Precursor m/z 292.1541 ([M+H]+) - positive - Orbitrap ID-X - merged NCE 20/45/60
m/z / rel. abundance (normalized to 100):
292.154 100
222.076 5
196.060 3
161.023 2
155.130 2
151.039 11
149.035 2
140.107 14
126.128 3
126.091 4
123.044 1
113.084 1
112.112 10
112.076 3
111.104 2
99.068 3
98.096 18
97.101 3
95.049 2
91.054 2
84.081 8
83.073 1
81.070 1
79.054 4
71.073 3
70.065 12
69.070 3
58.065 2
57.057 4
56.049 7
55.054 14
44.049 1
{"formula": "C16H21NO4", "smiles": "CC1CCCC(C)N1C(=O)COc1ccc(C(=O)O)cc1"}
